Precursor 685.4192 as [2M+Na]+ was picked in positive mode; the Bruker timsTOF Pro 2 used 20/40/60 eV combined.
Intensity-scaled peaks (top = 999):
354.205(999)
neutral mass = 331.2147
formula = C20H29NO3
fragments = 354.205 C20H29NNaO3+
